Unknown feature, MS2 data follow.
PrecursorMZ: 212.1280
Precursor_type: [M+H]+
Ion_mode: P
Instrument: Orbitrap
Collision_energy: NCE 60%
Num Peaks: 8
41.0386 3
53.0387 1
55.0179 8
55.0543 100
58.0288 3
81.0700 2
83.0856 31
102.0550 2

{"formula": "C11H17NO3", "smiles": "O=C(O)C1CN(C(=O)C2CCCCC2)C1"}
